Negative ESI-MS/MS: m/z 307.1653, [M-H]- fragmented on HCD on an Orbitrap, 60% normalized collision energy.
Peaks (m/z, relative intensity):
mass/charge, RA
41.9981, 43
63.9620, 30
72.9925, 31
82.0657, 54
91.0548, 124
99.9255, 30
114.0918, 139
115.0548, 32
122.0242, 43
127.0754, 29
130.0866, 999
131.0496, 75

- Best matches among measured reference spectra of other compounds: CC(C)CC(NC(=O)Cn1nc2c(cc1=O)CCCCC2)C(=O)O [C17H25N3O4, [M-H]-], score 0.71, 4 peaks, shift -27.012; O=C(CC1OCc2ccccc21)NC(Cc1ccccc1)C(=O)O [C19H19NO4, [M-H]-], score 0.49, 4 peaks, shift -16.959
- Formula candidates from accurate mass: C16H27ClF2O (+2.4 ppm), C14H26F2N2OS (-2.6 ppm), C16H24N2O4 (-3.3 ppm); 10 CHNOPSFCl formulas within 5 ppm
- Composition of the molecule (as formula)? C16H24N2O4
- Which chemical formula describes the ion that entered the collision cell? C16H23N2O4-
- Which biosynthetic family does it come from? Amino acids and Peptides > Small peptides > Dipeptides
- SMILES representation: C(O)(C(=O)NC(CC(C)C)C(=O)O)C(N)Cc1ccccc1
- Identify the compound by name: Bestatin
- Most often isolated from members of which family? Streptomycetaceae
